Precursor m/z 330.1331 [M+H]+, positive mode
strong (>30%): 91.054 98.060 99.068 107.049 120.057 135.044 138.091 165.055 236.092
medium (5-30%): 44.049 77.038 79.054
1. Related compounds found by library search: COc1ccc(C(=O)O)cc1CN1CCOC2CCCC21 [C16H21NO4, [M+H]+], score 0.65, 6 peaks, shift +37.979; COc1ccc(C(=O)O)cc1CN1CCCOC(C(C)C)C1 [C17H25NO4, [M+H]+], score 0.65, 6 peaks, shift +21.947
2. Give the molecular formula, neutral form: C18H19NO5
3. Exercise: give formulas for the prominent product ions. 236.092 C12H14NO4+; 165.055 C9H9O3+; 138.091 C8H12NO+; 135.044 C8H7O2+; 120.057 C8H8O+; 107.049 C7H7O+; 98.060 C5H8NO+; 91.054 C7H7+
4. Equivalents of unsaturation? 10
5. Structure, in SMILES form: c1c(OC(C)C(=O)NCCOc2ccccc2)ccc2c1OCO2
6. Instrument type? Orbitrap ID-X, MSn scans merged into one pseudo-MS2
7. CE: merged NCE 20/30/40/60
